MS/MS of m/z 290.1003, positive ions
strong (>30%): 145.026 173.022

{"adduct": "[M+H]+", "neutral_mass": "289.0926", "candidate_formulas": "C8H20FN3O3S2 (0.0 ppm), C13H14F3NO3 (+1.5 ppm), C10H16ClN5O3 (-4.0 ppm), C12H20NO3PS (+9.9 ppm); 39 CHNOPSFCl formulas within 10 ppm", "formula": "C13H14F3NO3", "precursor_ion": "C13H15F3NO3+", "fragments": "173.022 C8H4F3O+, 145.026 C7H4F3+", "rdbe": "6", "smiles": "O=C(OC)C(C)(C)NC(=O)c1ccc(C(F)(F)F)cc1", "instrument": "Bruker timsTOF Pro 2", "collision_energy": "40 eV", "ccs": "160.7"}
